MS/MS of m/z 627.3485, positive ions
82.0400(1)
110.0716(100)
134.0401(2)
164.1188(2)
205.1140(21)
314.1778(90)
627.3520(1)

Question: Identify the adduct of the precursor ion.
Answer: [2M+H]+
Question: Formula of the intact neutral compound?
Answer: C17H20FN5
Question: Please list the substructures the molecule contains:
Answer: secondary amine; nitrile; benzene ring; aryl fluoride
Question: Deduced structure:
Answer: CC(C)C(NCc1cc(C#N)ccc1F)c1nnc2n1CCC2
Question: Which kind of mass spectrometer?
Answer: Bruker timsTOF Pro 2
Question: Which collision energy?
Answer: 20/40/60 eV combined
Question: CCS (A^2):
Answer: 232.7
